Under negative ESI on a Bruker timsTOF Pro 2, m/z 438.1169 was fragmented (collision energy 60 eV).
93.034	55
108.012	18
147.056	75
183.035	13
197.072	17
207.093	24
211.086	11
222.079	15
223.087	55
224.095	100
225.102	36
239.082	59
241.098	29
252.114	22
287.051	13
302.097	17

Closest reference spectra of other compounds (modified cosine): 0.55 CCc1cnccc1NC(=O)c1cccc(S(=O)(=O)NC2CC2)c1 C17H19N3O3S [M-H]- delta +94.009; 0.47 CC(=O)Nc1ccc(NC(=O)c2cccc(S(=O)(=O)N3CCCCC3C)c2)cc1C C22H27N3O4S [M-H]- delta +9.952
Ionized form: [M-H]-
Possible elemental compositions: C19H25N3O5S2 (+1.4 ppm), C21H26ClNO5S (+4.9 ppm), C18H24ClF2NO7 (+7.4 ppm), C16H33Cl2FNO3PS (-8.7 ppm), C12H25ClF2N5O6P (+9.7 ppm); 239 CHNOPSFCl formulas within 10 ppm
Identify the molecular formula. C19H25N3O5S2
Write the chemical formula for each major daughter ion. 225.102 C14H13N2O-, 223.087 C14H11N2O-, 207.093 C14H11N2-, 147.056 C8H7N2O-, 108.012 C2H6NO2S-
Structural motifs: amide; aniline nitrogen; sulfonamide; benzene ring
Can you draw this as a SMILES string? CCCS(=O)(=O)Nc1cccc(NC(=O)c2ccc(S(=O)(=O)NCC)cc2)c1C
